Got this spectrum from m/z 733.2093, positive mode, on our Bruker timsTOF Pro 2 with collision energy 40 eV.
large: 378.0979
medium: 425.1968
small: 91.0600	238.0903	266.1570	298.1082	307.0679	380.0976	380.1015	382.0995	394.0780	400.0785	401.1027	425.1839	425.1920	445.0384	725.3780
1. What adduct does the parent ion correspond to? [2M+Na]+
2. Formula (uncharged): C16H21NO6S
3. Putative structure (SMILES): COc1ccc(S(=O)(=O)N2CCOC3CCCC32)cc1CC(=O)O
4. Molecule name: 2-{5-[(4aR,7aS)-octahydrocyclopenta[b][1,4]oxazine-4-sulfonyl]-2-methoxyphenyl}acetic acid
